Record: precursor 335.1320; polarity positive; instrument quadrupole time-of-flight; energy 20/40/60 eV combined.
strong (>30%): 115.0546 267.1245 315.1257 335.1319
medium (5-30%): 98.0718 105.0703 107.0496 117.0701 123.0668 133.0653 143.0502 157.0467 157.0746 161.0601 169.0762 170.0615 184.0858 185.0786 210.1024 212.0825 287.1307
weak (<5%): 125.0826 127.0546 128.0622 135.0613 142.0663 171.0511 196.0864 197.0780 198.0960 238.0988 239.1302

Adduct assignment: [M+H]+
Possible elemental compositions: C16H16F2N4O2 (+1.8 ppm), C15H20F2O6 (+5.8 ppm), C12H25Cl2FN2O3 (+6.3 ppm), C10H21ClF2N4O4 (+8.3 ppm), C22H14N4 (+8.6 ppm); 68 CHNOPSFCl formulas within 10 ppm
Give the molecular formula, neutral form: C16H16F2N4O2
Loss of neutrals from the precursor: FH (hydrogen fluoride) to 315.1257
What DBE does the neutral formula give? 10
Structure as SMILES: O=C(C1CC1c1ccc(OC(F)F)cc1)N1CCn2ncnc2C1
